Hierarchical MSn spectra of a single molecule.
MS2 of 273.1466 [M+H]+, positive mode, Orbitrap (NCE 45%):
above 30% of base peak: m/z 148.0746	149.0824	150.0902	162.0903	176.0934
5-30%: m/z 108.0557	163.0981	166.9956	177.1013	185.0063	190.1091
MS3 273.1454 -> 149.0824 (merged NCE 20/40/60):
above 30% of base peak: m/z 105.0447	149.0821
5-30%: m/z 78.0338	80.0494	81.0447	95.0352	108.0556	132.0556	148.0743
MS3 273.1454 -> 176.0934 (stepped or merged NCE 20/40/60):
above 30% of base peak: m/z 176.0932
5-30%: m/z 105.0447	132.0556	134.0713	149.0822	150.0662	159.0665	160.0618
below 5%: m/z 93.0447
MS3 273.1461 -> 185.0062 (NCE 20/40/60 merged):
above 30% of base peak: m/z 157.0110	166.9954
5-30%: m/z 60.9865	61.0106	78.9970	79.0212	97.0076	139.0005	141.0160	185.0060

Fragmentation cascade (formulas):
C13H17N6O+ -(C6H8N2O)-> C7H9N4+
C13H17N6O+ -(C5H7NO)-> C8H10N5+
FORMULA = C13H16N6O
SMILES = Cc1cc(CN(C)c2c(C)c(C)nc3ncnn23)no1
